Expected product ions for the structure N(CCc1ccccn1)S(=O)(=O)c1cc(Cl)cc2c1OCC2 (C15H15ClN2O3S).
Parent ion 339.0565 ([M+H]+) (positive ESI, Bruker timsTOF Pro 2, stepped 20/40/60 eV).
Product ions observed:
339.057 999
106.066 266
125.016 226
153.011 143
185.039 74
119.061 56
216.973 49
CCS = 174.2
